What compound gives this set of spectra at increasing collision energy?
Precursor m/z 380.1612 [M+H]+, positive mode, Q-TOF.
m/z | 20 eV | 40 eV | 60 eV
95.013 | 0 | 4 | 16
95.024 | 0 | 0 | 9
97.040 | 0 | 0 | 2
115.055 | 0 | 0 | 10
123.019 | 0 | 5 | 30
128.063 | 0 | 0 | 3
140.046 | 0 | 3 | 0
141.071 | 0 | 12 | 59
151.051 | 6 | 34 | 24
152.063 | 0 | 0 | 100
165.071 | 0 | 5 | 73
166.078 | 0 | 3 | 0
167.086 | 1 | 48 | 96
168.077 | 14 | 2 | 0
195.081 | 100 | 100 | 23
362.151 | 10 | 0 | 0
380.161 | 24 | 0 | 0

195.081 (C14H11O+) rules the low-energy spectrum, and 152.063 (C12H8+) rules the high-energy one.
Note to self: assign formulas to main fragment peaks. 195.081 C14H11O+, 168.077 C7H10N3O2+, 167.086 C13H11+, 165.071 C13H9+, 152.063 C12H8+, 151.051 C7H7N2O2+, 141.071 C11H9+, 123.019 C5H3N2O2+. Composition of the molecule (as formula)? C21H21N3O4. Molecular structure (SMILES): CCn1nc(C(=O)NCC(Cc2ccc3ccccc3c2)C(=O)O)ccc1=O.
